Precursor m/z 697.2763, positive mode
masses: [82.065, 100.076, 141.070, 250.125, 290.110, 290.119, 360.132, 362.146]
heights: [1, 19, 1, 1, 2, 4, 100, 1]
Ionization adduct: [2M+Na]+
Anyone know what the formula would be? C19H19N3O3
Peak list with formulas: 360.132 C19H19N3NaO3+; 100.076 C5H10NO+
Output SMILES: O=C(Cc1ccc2ccccc2c1)NC1(c2ncon2)CCOCC1
Which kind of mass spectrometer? Bruker timsTOF Pro 2
Collision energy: 60 eV
CCS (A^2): 259.5
